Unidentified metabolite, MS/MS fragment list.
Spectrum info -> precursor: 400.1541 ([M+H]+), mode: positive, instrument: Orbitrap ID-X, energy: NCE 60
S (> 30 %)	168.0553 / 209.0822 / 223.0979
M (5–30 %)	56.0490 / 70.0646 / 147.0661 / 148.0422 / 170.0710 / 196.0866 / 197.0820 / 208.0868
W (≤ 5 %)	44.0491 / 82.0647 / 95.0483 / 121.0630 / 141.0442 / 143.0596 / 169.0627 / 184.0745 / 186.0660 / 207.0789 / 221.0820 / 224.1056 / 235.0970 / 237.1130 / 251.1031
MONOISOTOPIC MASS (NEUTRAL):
399.1477
Ion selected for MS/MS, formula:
C18H22N7O2S+
What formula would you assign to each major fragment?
148.0422 C5H10NO2S+, 70.0646 C4H8N+, 56.0490 C3H6N+
Which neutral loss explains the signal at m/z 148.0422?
C13H12N6
Which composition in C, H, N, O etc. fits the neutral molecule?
C18H21N7O2S
What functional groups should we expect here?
sulfonamide, benzene ring, pyrimidine
Give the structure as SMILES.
CN(CC1CN(c2ncnc3c2nnn3-c2ccccc2)C1)S(=O)(=O)C1CC1
Name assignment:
N-methyl-N-[(1-{3-phenyl-3H-[1,2,3]triazolo[4,5-d]pyrimidin-7-yl}azetidin-3-yl)methyl]cyclopropanesulfonamide
